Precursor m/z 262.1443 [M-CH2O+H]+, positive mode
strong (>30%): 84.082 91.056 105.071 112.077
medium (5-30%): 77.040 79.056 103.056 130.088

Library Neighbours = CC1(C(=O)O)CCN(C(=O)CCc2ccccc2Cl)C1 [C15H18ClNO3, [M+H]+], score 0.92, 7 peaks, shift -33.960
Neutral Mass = 291.1471
Formula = C16H21NO4
Rdbe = 7
Groups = carboxylic acid; amide; benzene ring; pyrrolidine
Smiles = CC(C)Oc1ccccc1CC(=O)N1CCC(C(=O)O)C1
Instrument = Bruker timsTOF Pro 2
Collision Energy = 40 eV
Ccs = 156.5
